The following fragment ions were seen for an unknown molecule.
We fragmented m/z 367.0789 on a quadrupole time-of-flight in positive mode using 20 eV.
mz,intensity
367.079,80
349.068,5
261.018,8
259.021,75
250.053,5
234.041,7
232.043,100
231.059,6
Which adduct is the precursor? [M+H]+. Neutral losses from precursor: H2O (water) to 349.068. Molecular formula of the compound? C16H18N2O4S2. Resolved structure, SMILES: Cc1ccc(OCc2nc(C(=O)NC3CCS(=O)(=O)C3)cs2)cc1.
